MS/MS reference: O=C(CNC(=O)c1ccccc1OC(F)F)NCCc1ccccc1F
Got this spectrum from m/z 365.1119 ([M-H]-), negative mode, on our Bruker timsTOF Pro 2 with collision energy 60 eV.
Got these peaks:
mz = [74.0252,83.0249,92.0267,93.0348,99.0199,102.0350,109.0460,116.0513,118.0296,118.0659,121.0285,136.0406,148.0410,150.0552,175.0513,175.0875]
I = [3,6,2,100,6,16,42,22,23,37,7,18,2,10,9,3]
CCS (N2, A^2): 177.6
